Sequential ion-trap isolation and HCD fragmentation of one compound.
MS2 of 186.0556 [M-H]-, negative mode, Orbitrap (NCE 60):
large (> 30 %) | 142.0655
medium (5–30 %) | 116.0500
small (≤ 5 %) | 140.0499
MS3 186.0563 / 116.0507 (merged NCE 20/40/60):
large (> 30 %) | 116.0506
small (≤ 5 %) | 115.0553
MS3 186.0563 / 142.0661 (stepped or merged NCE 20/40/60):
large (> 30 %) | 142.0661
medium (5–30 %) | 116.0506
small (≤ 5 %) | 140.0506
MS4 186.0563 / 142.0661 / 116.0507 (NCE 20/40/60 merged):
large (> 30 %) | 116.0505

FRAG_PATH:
C11H8NO2-, minus C3H2O2 gives C8H6N-
C11H8NO2-, minus CO2 gives C10H8N-, minus C2H2 gives C8H6N-
Suggest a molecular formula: C11H9NO2. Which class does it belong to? Organoheterocyclic compounds > Indoles and derivatives. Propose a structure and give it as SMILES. O=C(O)C=Cc1c[nH]c2ccccc12. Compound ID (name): 3-Indoleacrylic acid.
